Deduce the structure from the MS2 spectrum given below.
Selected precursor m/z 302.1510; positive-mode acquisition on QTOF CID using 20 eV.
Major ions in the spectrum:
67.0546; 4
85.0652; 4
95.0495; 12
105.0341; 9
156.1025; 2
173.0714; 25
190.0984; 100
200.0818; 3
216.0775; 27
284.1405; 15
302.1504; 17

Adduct [M+H]+ -> M = 302.1510 - 1.0073 = 301.1437 Da
10 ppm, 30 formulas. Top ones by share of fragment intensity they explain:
C16H19N3O3 +3.6 ppm, 100%
C10H20N7O2P +7.0 ppm, 88%
C9H16FN9O2 +8.7 ppm, 93%
Fragment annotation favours C16H19N3O3, with a +3.6 ppm error and RDBE of 9.
Annotated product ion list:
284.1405 C16H18N3O2+, loss of water (H2O)
216.0775 C11H10N3O2+, loss of C5H10O
200.0818 C11H10N3O+, loss of C5H10O2
190.0984 C10H12N3O+, loss of C6H8O2
173.0714 C10H9N2O+, loss of C6H11NO2
95.0495 C6H7O+, loss of C10H13N3O2
85.0652 C5H9O+, loss of C11H11N3O2
67.0546 C5H7+, loss of C11H13N3O3
Possible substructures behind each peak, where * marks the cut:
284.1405 *C1(C(=O)NC(C)c2noc(-c3ccccc3)n2)CCCC1
216.0775 *C(=O)NC(C)c1noc(-c2ccccc2)n1
190.0984 *NC(C)c1noc(-c2ccccc2)n1
173.0714 *C(C)c1noc(-c2ccccc2)n1
These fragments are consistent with 1-hydroxy-N-[1-(5-phenyl-1,2,4-oxadiazol-3-yl)ethyl]cyclopentane-1-carboxamide, C16H19N3O3 (CC(NC(=O)C1(O)CCCC1)c1noc(-c2ccccc2)n1).
